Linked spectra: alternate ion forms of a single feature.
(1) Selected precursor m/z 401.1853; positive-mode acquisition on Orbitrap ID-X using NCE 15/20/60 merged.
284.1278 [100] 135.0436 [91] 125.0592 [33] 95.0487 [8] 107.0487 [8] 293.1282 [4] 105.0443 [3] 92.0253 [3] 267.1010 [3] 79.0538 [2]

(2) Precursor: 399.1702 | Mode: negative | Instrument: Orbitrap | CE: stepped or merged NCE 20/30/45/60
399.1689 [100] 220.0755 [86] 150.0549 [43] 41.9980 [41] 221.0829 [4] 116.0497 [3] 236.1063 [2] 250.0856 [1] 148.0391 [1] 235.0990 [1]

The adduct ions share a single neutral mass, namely 400.1780 from 401.1853 as [M+H]+; 400.1775 from 399.1702 as [M-H]-.
Question: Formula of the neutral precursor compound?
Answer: C25H24N2O3
Question: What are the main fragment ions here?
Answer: from the [M+H]+ precursor, 293.1282 C18H17N2O2+, 284.1278 C17H18NO3+, 135.0436 C8H7O2+, 107.0487 C7H7O+, 95.0487 C6H7O+
Question: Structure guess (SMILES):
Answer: c1cc(OC)cc(C(=O)NCC(c2ccc(OC)cc2)c2c[nH]c3ccccc23)c1
Question: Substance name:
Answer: N-[2-(1H-indol-3-yl)-2-(4-methoxyphenyl)ethyl]-3-methoxybenzamide
